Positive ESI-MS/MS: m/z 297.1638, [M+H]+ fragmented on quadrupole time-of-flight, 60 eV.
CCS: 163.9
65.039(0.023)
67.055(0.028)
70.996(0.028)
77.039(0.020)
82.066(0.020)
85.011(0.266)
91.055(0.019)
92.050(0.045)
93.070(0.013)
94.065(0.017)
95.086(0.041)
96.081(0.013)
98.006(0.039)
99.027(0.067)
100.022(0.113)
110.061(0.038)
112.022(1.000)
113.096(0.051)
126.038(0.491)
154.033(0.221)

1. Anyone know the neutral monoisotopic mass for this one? 296.1558
2. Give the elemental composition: C15H24N2O2S
3. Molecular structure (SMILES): Cc1ncsc1CCC(=O)N(C)CCC1CCOCC1
